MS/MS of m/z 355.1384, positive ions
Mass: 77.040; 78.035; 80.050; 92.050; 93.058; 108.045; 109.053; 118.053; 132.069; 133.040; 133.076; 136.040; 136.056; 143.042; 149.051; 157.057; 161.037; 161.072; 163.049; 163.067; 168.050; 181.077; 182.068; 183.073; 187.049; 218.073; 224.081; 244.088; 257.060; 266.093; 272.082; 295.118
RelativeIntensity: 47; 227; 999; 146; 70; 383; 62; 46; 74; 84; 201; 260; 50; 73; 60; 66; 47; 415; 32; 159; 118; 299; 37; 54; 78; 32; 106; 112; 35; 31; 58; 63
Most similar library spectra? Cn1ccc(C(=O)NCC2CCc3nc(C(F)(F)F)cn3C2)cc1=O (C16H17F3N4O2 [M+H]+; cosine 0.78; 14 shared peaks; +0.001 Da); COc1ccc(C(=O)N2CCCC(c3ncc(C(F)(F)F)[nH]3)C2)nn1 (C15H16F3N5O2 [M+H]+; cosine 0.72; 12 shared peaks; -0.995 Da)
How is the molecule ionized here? [M+H]+
Candidate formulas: C16H17F3N4O2 (+2.2 ppm), C13H23F5O3S (+6.5 ppm), C16H22F4O2S (+9.8 ppm); 83 CHNOPSFCl formulas within 10 ppm
Best-fit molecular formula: C16H17F3N4O2
SMILES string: Cn1ccc(C(=O)N2CCCC(c3ncc(C(F)(F)F)[nH]3)C2)cc1=O
Proper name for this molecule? 1-methyl-4-{3-[5-(trifluoromethyl)-1H-imidazol-2-yl]piperidine-1-carbonyl}-1,2-dihydropyridin-2-one
Which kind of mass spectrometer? Bruker timsTOF Pro 2
CE: 60 eV
Collision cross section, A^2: 178.3
